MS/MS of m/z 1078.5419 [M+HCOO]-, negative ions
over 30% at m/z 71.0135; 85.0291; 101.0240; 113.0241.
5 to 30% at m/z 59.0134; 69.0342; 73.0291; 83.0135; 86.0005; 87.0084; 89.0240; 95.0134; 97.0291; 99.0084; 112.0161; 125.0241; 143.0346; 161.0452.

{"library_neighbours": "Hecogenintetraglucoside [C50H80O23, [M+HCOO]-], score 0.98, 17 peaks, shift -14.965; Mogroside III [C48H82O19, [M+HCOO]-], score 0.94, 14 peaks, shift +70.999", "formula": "C50H83NO21", "diagnostic_ions": "113.0241 = hexuronic-acid or hexose ring fragment; 59.0134 = acetate or sugar cross-ring ion", "rdbe": "10", "class": "Steroids and steroid derivatives / Steroidal glycosides", "smiles": "C1OC(OC2C(O)C(CO)OC(OC3C(CO)OC(OC4CCC5(C)C(CCC6C5CCC5(C)C6CC6OC7(CCC(C)CN7)C(C)C65)C4)C(O)C3O)C2OC2OC(CO)C(O)C(O)C2O)C(O)C(O)C1O", "name": "Tomatine", "reported_from": "Solanum lycopersicum, Solanum dulcamara, Solanum polyadenium, Solanum demissum, among others", "instrument": "Orbitrap ID-X", "collision_energy": "NCE 60"}
